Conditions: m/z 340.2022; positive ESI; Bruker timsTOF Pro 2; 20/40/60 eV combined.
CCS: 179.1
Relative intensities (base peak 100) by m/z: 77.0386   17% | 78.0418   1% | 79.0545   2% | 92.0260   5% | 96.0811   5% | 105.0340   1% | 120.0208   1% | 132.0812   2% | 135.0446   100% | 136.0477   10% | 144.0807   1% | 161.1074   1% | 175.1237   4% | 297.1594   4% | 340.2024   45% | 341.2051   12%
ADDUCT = [M+H]+
FORMULA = C20H25N3O2
GROUPS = amide; methoxy; tertiary amine; benzene ring; pyridine; pyrrolidine
SMILES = COc1ccccc1C(=O)N(C)CC1CCN(C)C1c1cccnc1
